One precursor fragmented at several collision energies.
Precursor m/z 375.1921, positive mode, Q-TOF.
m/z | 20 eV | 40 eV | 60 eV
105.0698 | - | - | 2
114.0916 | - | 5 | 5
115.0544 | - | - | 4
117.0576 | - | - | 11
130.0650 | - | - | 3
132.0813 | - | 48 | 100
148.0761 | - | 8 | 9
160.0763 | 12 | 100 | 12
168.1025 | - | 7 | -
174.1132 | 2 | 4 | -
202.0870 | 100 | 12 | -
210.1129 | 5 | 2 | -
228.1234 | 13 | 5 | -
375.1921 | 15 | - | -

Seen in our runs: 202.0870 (C12H12NO2+) tops the low-energy scan, 132.0813 (C9H10N+) tops the high-energy scan.
- So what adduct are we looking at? [M+H]+
- Major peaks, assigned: 228.1234 C11H18NO4+; 202.0870 C12H12NO2+; 160.0763 C10H10NO+; 132.0813 C9H10N+; 117.0576 C8H7N+
- Which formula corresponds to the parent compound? C20H26N2O5
- SMILES: O=C(O)CCN(CC1CCCO1)C(=O)CCN1C(=O)CCc2ccccc21
